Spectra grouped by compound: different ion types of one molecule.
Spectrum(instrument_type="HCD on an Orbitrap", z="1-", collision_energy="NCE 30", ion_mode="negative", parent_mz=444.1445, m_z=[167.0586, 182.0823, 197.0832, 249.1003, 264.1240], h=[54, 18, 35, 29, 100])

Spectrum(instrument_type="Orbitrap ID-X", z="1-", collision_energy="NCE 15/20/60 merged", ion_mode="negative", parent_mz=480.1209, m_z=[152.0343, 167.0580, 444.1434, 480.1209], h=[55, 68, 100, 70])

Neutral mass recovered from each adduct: 445.1518 from 444.1445 as [M-H]-; 445.1515 from 480.1209 as [M+Cl]-.
Which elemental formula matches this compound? C21H24ClN5O4. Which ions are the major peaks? from the [M+Cl]- precursor, 444.1434 C21H23ClN5O4-. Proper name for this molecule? 1-{6-CHLORO-[1,2,4]TRIAZOLO[4,3-A]PYRIDIN-3-YL}-N-(3,4,5-TRIMETHOXYPHENYL)PIPERIDINE-3-CARBOXAMIDE. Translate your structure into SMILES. COc1cc(NC(=O)C2CCCN(c3nnc4ccc(Cl)cn34)C2)cc(OC)c1OC.
